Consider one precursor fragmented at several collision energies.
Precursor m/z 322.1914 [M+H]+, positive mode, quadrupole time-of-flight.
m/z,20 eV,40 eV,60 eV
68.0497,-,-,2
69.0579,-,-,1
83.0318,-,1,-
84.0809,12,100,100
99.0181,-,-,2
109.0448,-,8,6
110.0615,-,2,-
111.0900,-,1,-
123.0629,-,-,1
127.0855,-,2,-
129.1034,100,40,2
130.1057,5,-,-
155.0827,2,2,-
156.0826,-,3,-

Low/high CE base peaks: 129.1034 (C6H13N2O+) / 84.0809 (C5H10N+).
{"fragments": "129.1034 C6H13N2O+, 84.0809 C5H10N+", "formula": "C17H24FN3O2", "smiles": "N(CC(C)(C)c1ccc(F)cc1)C(=O)NC1CCCCNC1=O"}
